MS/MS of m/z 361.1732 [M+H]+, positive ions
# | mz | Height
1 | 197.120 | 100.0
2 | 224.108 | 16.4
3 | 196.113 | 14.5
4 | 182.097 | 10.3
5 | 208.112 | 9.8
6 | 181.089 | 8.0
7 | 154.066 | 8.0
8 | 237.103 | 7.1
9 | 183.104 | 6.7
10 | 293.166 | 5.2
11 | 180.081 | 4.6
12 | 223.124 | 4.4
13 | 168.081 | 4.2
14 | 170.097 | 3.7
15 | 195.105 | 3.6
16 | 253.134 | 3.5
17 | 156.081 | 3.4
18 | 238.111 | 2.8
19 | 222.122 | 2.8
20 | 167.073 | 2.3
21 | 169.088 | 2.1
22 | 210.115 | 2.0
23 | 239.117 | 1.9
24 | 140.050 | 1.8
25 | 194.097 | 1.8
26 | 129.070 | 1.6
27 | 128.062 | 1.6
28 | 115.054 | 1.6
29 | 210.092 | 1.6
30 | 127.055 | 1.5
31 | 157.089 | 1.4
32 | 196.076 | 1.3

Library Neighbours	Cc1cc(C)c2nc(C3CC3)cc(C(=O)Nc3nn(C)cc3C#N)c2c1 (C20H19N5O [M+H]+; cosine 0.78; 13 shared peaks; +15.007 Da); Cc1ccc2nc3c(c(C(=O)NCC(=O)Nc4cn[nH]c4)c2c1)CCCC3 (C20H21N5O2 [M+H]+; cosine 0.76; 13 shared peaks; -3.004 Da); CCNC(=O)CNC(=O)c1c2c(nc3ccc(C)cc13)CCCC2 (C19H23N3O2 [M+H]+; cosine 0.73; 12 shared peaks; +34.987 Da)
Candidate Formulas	C15H25F5N2S (+0.2 ppm), C17H23F3N2O3 (-0.4 ppm), C20H22F2N2O2 (+2.7 ppm); 69 CHNOPSFCl formulas within 10 ppm
Formula	C20H22F2N2O2
Fragments	253.134 C16H17N2O+, 208.112 C15H14N+, 197.120 C14H15N+, 183.104 C13H13N+, 181.089 C13H11N+, 170.097 C12H12N+, 168.081 C12H10N+, 156.081 C11H10N+
Smiles	Cc1cc(C)c2c(C(=O)N3CCC(OC(F)F)C3)cc(C3CC3)nc2c1
Instrument	Bruker timsTOF Pro 2
Collision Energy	60 eV
Ccs	187.7
